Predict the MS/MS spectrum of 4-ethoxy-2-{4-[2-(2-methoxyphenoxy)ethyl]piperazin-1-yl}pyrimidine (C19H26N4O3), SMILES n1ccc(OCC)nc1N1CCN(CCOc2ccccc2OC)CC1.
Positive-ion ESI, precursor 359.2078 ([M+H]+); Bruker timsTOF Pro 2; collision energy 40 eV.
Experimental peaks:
112.0511 3
138.0667 100 C6H8N3O+
140.0822 7 C6H10N3O+
151.0762 2 C9H11O2+
164.0823 33 C8H10N3O+
166.0980 23 C8H12N3O+
192.1136 7 C10H14N3O+
194.1183 4 C11H16NO2+
CCS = 189.6
